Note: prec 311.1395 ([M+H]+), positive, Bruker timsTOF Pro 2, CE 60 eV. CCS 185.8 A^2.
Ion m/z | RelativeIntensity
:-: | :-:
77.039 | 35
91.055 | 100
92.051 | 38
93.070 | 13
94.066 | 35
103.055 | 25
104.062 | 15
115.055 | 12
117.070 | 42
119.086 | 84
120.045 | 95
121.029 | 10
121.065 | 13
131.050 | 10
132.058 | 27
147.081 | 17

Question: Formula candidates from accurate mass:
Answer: C18H18N2O3 (+1.6 ppm), C12H24Cl2N4O (-1.6 ppm), C8H16F2N8O3 (+2.8 ppm), C12H23ClN2O5 (+8.6 ppm), C15H22N2O3S (-9.3 ppm); 39 CHNOPSFCl formulas within 10 ppm
Question: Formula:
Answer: C18H18N2O3
Question: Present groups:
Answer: amide; benzene ring
Question: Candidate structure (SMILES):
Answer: Cc1ccc2c(c1)CCC(C(=O)Nc1ccc(C(N)=O)cc1)O2
